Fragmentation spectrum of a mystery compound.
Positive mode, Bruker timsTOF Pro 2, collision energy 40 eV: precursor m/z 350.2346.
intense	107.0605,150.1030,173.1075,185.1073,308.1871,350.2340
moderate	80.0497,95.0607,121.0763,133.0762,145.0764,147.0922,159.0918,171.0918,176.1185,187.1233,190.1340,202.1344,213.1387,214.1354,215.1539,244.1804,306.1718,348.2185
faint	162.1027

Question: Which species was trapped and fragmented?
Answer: [M+H]+
Question: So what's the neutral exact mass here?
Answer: 349.2266
Question: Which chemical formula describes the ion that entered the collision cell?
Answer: C21H28N5+
Question: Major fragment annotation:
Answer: 308.1871 C18H22N5+; 185.1073 C12H13N2+; 176.1185 C10H14N3+; 173.1075 C11H13N2+; 150.1030 C8H12N3+; 145.0764 C9H9N2+; 121.0763 C7H9N2+; 107.0605 C6H7N2+
Question: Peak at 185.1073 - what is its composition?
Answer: C12H13N2+
Question: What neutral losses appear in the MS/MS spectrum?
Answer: C3H6 (propene) to 308.1871
Question: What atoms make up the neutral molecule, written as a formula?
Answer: C21H27N5
Question: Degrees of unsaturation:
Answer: 11
Question: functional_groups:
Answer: tertiary amine; aniline nitrogen; benzene ring; pyridine; piperidine; imidazole
Question: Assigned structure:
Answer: CC(C)n1c(C2CCCN(Cc3ccnc(N)c3)C2)nc2ccccc21
